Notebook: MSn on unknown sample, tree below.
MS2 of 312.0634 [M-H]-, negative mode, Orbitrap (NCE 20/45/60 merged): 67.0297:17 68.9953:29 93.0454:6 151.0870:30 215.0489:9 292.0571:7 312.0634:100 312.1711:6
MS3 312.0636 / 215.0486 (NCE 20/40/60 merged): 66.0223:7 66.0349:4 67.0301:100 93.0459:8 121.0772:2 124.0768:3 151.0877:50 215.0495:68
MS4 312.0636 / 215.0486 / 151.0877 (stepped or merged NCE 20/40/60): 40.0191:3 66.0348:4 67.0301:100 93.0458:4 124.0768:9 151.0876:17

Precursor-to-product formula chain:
C10H13F3N3O3S-, minus C2H2F3N gives C8H11N2O3S-, minus O2S gives C8H11N2O-
1. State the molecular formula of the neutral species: C10H14F3N3O3S
2. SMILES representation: O=S(=O)(NCC(F)(F)F)c1cnn(C2CCOCC2)c1
